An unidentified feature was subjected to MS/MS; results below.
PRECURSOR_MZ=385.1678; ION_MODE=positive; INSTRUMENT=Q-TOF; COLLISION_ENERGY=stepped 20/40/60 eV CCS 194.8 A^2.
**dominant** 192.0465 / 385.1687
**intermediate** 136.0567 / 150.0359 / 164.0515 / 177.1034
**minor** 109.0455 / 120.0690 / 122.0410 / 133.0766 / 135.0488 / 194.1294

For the [M+H]+ case the neutral comes to 385.1678 - 1.0073 = 384.1605 Da.
Taking C20H21FN4O3 from the 96 candidates at 10 ppm (+2.0 ppm error, RDBE 12).
The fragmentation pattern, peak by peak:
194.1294 C10H16N3O+, loss of C10H6FNO2
192.0465 C10H7FNO2+, loss of C10H15N3O
164.0515 C9H7FNO+, loss of C11H15N3O2
150.0359 C8H5FNO+, loss of C12H17N3O2
136.0567 C8H7FN+, loss of C12H15N3O3
Annotation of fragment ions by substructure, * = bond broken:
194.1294 *NCc1cccc(N2CCOCC2)n1
192.0465 *C(=O)c1cc2c(cc1F)NC(=O)CC2
164.0515 *c1cc2c(cc1F)NC(=O)CC2
Confirmed: O=C1CCc2cc(C(=O)NCc3cccc(N4CCOCC4)n3)c(F)cc2N1 (C20H21FN4O3).
